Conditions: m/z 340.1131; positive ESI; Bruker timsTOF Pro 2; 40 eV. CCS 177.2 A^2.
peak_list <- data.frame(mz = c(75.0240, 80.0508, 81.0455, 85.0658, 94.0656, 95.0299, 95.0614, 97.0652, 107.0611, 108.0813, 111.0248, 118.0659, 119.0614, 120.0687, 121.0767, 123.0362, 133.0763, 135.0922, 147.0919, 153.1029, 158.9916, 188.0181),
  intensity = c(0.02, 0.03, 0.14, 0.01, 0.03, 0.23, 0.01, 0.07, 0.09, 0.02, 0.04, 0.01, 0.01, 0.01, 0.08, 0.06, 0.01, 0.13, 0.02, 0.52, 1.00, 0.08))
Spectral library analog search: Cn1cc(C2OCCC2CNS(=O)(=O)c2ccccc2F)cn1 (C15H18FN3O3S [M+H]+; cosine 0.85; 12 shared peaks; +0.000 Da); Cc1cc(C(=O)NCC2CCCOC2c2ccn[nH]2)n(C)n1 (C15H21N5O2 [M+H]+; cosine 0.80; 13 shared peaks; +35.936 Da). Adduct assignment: [M+H]+. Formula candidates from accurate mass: C9H18ClN7O5 (+0.1 ppm), C15H18FN3O3S (+1.6 ppm), C12H22ClF4NOS (+3.4 ppm), C18H17N3O2S (+4.9 ppm); 75 CHNOPSFCl formulas within 10 ppm. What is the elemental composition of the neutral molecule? C15H18FN3O3S. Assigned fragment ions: 188.0181 C7H7FNO2S+, 158.9916 C6H4FO2S+, 135.0922 C8H11N2+, 97.0652 C6H9O+, 95.0299 C6H4F+. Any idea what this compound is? 2-fluoro-N-{[(2R,3S)-2-(1H-pyrazol-4-yl)oxan-3-yl]methyl}benzene-1-sulfonamide. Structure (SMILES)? O=S(=O)(NCC1CCCOC1c1cn[nH]c1)c1ccccc1F.
